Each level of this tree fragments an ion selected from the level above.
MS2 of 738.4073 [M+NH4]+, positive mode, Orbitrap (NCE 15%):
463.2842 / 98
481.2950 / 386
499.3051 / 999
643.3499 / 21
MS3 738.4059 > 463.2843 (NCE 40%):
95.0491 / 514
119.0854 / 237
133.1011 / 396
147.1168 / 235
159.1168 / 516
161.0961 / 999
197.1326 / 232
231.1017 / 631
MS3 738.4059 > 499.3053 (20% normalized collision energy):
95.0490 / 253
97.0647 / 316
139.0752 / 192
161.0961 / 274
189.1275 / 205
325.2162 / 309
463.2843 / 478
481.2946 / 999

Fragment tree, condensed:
C38H60NO13+ -(C8H21NO9)-> C30H39O4+
C38H60NO13+ -(C8H17NO7)-> C30H43O6+
formula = C38H56O13
name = Arvenin I
smiles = CC(=O)OC(C)(C)C=CC(=O)C(C)(O)C1C(O)CC2(C)C3CC=C4C(CC(OC5OC(CO)C(O)C(O)C5O)C(=O)C4(C)C)C3(C)C(=O)CC12C
main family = Cucurbitaceae
